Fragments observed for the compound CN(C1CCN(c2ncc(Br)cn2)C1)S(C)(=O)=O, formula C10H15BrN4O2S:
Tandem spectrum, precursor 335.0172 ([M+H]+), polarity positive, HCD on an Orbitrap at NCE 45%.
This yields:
70.065(9%) (C4H8N+),96.044(3%),174.950(2%),183.950(3%) (C5H3BrN3+),185.966(13%) (C5H5BrN3+),186.974(4%),196.971(2%) (C7H6BrN2+),210.974(7%),223.982(7%) (C8H7BrN3+),225.998(100%) (C8H9BrN3+)
